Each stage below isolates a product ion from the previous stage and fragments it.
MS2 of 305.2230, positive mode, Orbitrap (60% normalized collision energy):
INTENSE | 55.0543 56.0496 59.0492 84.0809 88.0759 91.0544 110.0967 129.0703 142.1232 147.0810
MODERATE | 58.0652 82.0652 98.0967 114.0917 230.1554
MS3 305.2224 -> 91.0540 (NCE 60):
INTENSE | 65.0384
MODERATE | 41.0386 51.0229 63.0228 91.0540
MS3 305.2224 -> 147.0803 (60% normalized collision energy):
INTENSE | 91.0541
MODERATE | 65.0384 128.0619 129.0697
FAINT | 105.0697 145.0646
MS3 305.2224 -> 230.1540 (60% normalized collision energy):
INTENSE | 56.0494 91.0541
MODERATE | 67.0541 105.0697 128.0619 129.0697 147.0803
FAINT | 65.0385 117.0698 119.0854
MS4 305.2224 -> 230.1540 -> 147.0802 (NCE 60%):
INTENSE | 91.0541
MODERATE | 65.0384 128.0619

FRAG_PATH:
C18H29N2O2+ -(C11H22N2O2)-> C7H7+
C18H29N2O2+ -(C8H18N2O)-> C10H11O+
C18H29N2O2+ -(C3H9NO)-> C15H20NO+ -(C5H9N)-> C10H11O+
Ionization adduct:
[M+H]+
Composition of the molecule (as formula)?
C18H28N2O2
Structure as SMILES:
COCCN1CCC(NC(=O)CCCc2ccccc2)CC1
